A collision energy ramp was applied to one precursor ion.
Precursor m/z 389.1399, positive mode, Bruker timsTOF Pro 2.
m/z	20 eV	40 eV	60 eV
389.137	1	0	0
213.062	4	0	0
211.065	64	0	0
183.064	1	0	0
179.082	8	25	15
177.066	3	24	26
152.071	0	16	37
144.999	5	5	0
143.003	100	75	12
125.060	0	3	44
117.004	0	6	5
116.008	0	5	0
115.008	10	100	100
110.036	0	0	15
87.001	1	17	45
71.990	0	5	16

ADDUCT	[M+H]+
FRAGMENTS	179.082 C9H11N2O2+, 177.066 C9H9N2O2+, 125.060 C7H9O2+, 115.008 C2H3N4S+, 87.001 C2H3N2S+
FORMULA	C17H20N6O3S
SMILES	COc1ccc(-c2noc(CSc3nnnn3C3CCCC3)n2)cc1OC
